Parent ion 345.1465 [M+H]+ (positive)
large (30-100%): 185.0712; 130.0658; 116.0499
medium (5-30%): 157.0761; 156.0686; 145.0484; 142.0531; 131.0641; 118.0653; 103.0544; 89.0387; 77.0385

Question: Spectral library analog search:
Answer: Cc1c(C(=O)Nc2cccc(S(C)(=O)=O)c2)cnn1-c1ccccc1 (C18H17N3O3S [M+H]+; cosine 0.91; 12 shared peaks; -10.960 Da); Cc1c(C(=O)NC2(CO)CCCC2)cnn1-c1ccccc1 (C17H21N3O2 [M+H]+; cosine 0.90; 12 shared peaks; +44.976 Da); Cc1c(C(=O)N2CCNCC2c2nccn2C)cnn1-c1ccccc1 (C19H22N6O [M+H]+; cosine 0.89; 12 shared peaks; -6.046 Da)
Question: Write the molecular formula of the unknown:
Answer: C19H16N6O
Question: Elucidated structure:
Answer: Cc1c(C(=O)Nc2cccc(-c3nnc[nH]3)c2)cnn1-c1ccccc1
Question: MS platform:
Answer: Bruker timsTOF Pro 2
Question: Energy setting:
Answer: 60 eV
Question: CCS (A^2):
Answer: 196.3
